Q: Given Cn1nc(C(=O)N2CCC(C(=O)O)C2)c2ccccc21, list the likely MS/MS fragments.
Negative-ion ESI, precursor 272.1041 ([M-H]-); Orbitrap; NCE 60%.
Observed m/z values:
<moz>102.0343 116.0375 117.0455 131.0609 146.0240</moz>
<h>100.0 9.7 3.3 95.9 5.3</h>
